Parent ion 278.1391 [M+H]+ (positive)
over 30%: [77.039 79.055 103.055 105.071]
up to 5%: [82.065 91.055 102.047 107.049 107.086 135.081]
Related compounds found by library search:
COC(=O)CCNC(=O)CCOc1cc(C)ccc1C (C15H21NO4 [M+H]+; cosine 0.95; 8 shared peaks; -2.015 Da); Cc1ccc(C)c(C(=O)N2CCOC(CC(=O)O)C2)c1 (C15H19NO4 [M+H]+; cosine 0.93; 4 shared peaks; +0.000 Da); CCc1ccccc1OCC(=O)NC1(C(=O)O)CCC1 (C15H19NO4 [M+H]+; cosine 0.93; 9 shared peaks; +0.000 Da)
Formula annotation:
C15H19NO4
Motif-indicating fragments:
77.039 = phenyl
What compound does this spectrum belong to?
1-[2-(2,4-dimethylphenoxy)acetamido]cyclobutane-1-carboxylic acid
Proposed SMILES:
Cc1ccc(OCC(=O)NC2(C(=O)O)CCC2)c(C)c1
Which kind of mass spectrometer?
Bruker timsTOF Pro 2
Collision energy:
60 eV
CCS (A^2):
165.1
